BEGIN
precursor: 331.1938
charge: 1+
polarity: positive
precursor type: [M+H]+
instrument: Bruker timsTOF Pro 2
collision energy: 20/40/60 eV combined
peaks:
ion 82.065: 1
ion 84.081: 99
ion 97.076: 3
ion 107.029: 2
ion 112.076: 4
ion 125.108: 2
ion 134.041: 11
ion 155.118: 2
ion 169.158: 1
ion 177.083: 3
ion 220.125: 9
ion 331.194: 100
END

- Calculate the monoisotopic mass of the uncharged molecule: 330.1856
- Calculated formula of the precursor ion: C18H24FN4O+
- What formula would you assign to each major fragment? 220.125 C12H15FN3+; 134.041 C8H5FN+; 84.081 C5H10N+
- Identify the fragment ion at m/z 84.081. C5H10N+
- From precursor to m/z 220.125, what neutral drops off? C6H9NO
- Proposed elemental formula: C18H23FN4O
- Ring/double-bond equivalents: 9
- Substructures: lactam; tertiary amine; nitrile; benzene ring; piperazine; aryl fluoride
- Compound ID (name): 2-fluoro-4-{[4-(2-oxoazepan-3-yl)piperazin-1-yl]methyl}benzonitrile
- Suggested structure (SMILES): N#Cc1ccc(CN2CCN(C3CCCCNC3=O)CC2)cc1F
